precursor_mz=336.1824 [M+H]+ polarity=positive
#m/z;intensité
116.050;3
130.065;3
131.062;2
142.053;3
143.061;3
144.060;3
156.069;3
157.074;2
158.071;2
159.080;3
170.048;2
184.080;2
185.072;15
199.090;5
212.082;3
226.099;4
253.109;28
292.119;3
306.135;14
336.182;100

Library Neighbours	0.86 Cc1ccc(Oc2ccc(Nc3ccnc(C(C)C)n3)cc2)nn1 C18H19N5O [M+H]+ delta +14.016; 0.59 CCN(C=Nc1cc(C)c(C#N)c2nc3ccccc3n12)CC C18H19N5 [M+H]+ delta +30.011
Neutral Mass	335.1746
Formula	C19H21N5O
Precursor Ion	C19H22N5O+
Fragments	306.135 C17H16N5O+; 226.099 C13H12N3O+; 185.072 C11H9N2O+; 116.050 C8H6N+
Smiles	CCC(C)c1nccc(Nc2ccc(Oc3ccc(C)nn3)cc2)n1
Name	2-(butan-2-yl)-N-{4-[(6-methylpyridazin-3-yl)oxy]phenyl}pyrimidin-4-amine
Instrument	Bruker timsTOF Pro 2
Collision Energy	20/40/60 eV combined
Ccs	194.6
